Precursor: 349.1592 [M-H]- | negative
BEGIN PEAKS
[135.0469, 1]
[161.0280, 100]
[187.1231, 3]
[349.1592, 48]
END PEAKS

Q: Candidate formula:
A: C18H26N2O3S
Q: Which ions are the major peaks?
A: 161.0280 C6H9O3S-
Q: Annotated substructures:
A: amide, sulfone, aniline nitrogen, benzene ring
Q: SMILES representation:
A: C(C(=O)N1CCN(C2CC2)c2c(C)cccc21)S(=O)(=O)CC(C)C
Q: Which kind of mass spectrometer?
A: Bruker timsTOF Pro 2
Q: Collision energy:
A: 20 eV
Q: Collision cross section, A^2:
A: 186.3
